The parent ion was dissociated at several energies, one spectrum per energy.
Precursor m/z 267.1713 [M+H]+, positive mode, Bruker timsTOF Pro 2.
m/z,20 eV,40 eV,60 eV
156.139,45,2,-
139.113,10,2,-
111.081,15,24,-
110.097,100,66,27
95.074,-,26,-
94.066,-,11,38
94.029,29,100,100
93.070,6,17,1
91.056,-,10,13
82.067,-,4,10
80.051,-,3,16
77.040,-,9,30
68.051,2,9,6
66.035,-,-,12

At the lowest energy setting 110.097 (C7H12N+) is the base peak; at the highest, 94.029 (C5H4NO+) is.
Identify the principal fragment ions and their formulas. 156.139 C9H18NO+, 111.081 C7H11O+, 110.097 C7H12N+, 95.074 C6H9N+, 94.066 C6H8N+, 94.029 C5H4NO+, 93.070 C7H9+, 91.056 C7H7+. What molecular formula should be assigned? C14H22N2O3. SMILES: CCOC1CC(O)(CNC(=O)c2ccc[nH]2)C1(C)C. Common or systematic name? N-[(3-ethoxy-1-hydroxy-2,2-dimethylcyclobutyl)methyl]-1H-pyrrole-2-carboxamide.
